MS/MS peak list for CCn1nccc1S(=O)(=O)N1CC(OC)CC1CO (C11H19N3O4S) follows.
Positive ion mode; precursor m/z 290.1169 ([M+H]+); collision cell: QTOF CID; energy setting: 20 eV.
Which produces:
[82.065,7[C5H8N+] 97.077,18[C5H9N2+] 99.068,8[C5H9NO+] 159.023,13[C5H7N2O2S+] 177.034,20 240.081,13[C10H14N3O2S+] 258.091,20[C10H16N3O3S+] 290.118,100[C11H20N3O4S+]]
CCS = 160.8
